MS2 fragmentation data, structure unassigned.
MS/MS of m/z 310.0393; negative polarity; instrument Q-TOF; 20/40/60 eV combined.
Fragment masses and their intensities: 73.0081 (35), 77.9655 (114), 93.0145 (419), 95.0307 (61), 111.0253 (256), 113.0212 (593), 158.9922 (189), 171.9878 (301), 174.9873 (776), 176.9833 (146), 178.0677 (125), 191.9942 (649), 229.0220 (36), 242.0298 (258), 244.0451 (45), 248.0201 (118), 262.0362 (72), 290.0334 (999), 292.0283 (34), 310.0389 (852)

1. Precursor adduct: [M-H]-
2. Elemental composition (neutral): C11H15F2NO3S2
3. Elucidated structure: CSCC(C)(O)CNS(=O)(=O)c1ccc(F)cc1F
